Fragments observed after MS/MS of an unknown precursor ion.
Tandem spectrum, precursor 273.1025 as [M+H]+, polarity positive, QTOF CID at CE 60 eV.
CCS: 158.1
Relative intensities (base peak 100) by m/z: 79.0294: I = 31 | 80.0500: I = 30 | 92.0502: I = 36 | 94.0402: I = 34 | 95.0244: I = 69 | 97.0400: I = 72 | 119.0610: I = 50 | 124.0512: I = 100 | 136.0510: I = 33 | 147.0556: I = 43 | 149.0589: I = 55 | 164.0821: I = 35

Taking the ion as [M+H]+, the neutral mass is 273.1025 - 1.0073 = 272.0952 Da.
Mass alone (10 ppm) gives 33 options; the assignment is C10H16N4O3S, error +3.4 ppm, RDBE 5.
Fragment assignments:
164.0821 C8H10N3O+, loss of C2H7NO2S
147.0556 C8H7N2O+, loss of C2H10N2O2S
136.0510 C6H6N3O+, loss of C4H11NO2S
124.0512 C5H6N3O+, loss of C5H11NO2S
119.0610 C7H7N2+, loss of C3H10N2O3S
97.0400 C4H5N2O+, loss of C6H12N2O2S
95.0244 C4H3N2O+, loss of C6H14N2O2S
94.0402 C4H4N3+, loss of C6H13NO3S
79.0294 C4H3N2+, loss of C6H14N2O3S
Observed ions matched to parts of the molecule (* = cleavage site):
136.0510 *N(*)c1nccnc1OCC
97.0400 *Oc1nccnc1*
95.0244 *Oc1nccnc1*
79.0294 *c1nccnc1*
So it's CCOc1nccnc1N1CCC(S(N)(=O)=O)C1, which fits C10H16N4O3S.
